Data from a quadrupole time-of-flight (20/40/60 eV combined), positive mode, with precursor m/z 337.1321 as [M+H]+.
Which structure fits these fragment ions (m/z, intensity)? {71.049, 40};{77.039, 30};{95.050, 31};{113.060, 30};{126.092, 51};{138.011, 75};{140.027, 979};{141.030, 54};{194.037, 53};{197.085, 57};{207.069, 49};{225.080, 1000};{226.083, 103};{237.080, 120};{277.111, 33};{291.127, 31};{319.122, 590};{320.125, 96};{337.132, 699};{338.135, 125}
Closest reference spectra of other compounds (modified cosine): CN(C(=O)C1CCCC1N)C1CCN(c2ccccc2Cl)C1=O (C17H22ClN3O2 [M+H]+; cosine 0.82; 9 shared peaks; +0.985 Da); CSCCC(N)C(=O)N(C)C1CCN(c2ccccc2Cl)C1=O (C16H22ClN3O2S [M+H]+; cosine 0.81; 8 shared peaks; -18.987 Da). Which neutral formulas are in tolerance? C14H22ClFN2O4 (-1.2 ppm), C17H21ClN2O3 (+2.2 ppm), C15H17FN4O4 (+4.3 ppm), C13H22F5O2P (-8.7 ppm), C11H20N4O8 (-9.8 ppm); 66 CHNOPSFCl formulas within 10 ppm. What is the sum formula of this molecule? C17H21ClN2O3. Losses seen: H2O (water) to 319.122. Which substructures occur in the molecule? carboxylic acid; lactam; tertiary amine; benzene ring; aryl chloride. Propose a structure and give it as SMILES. CN(CC1(CC(=O)O)CC1)C1CCN(c2ccccc2Cl)C1=O.
